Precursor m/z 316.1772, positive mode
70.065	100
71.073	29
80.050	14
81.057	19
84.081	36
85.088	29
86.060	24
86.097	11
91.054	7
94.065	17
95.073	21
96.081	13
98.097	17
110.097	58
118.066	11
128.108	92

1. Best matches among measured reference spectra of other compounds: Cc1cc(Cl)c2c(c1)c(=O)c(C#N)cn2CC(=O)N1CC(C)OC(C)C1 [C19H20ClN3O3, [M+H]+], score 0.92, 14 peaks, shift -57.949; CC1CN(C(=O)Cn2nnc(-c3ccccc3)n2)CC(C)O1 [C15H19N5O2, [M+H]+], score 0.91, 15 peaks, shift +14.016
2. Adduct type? [M+H]+
3. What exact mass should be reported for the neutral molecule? 315.1695
4. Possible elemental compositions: C16H21N5O2 (+1.3 ppm), C16H29NOS2 (+2.8 ppm), C13H25N5O2S (-9.4 ppm), C16H26FNO2S (+9.8 ppm); 24 CHNOPSFCl formulas within 10 ppm
5. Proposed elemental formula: C16H21N5O2
6. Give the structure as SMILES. Cc1ccc(-c2nnn(CC(=O)N3CC(C)OC(C)C3)n2)cc1
7. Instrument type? Bruker timsTOF Pro 2
8. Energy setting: 60 eV
9. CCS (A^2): 183.9
